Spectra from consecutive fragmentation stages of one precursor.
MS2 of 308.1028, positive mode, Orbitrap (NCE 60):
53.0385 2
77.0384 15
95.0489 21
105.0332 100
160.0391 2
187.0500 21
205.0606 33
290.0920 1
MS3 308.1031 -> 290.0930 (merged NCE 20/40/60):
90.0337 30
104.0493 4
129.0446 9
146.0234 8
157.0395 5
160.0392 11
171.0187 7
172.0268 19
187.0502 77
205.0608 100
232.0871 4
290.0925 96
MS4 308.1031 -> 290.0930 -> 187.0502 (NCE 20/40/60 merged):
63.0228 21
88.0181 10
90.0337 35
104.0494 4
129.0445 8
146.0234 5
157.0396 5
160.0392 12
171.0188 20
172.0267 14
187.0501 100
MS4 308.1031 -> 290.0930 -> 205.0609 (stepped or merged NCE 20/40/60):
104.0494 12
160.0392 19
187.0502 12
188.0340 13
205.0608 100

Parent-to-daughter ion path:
C17H14N3O3+ -(H2O)-> C17H12N3O2+ -(C7H5N)-> C10H7N2O2+
1. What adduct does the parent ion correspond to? [M+H]+
2. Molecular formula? C17H13N3O3
3. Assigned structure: Cc1nc(NC(=O)c2ccccc2)nc2cc3c(cc12)OCO3
